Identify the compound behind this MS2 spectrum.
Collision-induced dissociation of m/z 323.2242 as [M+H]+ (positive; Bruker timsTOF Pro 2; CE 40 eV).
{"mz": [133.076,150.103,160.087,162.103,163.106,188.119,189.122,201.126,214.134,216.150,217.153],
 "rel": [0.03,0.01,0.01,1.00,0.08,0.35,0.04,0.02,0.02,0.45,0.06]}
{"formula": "C20H26N4", "groups": "aniline nitrogen, benzene ring, piperidine, pyrimidine", "smiles": "CN(c1ccccc1)C1CCN(c2ncc3c(n2)CCCC3)CC1", "name": "N-methyl-N-phenyl-1-(5,6,7,8-tetrahydroquinazolin-2-yl)piperidin-4-amine"}
